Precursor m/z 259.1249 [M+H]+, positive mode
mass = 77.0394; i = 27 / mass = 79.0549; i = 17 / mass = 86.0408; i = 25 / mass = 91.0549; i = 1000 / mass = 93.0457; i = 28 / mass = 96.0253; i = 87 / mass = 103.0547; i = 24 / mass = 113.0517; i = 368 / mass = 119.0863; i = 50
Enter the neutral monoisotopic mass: 258.1168. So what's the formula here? C15H15FN2O. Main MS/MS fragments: 113.0517 C5H6FN2+, 96.0253 C5H3FN+. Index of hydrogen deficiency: 9. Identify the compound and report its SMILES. CC(C)(C(=O)Nc1ccncc1F)c1ccccc1. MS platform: Bruker timsTOF Pro 2. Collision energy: 60 eV. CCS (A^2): 159.7.
